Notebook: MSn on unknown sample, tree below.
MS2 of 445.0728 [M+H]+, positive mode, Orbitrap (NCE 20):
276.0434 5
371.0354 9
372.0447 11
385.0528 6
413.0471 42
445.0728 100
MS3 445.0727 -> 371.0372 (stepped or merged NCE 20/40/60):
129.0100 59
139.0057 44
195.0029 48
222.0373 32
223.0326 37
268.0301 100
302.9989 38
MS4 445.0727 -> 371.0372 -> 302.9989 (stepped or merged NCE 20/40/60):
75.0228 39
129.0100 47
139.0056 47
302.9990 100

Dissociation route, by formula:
C20H18ClN4O4S+ -(C3H6O2)-> C17H12ClN4O2S+
Formula	C20H17ClN4O4S
Name	PROTAC BET-binding moiety 2
Smiles	COC(=O)CC1N=C(c2ccc(Cl)cc2)c2c(sc(C(=O)O)c2C)-n2c(C)nnc21
